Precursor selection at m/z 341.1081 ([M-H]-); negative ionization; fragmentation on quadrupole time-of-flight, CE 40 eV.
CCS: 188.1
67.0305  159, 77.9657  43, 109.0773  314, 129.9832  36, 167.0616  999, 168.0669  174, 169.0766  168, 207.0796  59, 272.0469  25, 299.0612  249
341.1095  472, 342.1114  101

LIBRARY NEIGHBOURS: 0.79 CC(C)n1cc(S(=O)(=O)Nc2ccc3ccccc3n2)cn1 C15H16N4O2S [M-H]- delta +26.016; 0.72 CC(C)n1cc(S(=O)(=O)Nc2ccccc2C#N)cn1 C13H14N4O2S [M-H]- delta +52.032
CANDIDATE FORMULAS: C17H18N4O2S (+1.0 ppm), C11H24Cl2N6S (-1.9 ppm), C14H25ClFO4P (-2.7 ppm), C14H16F6N2O (-3.8 ppm), C12H16F2N8S (-9.6 ppm); 78 CHNOPSFCl formulas within 10 ppm
FORMULA: C17H18N4O2S
RDBE: 11
SMILES: c1nn(C(C)C)cc1S(=O)(=O)Nc1ccc(-c2ccccc2)cn1
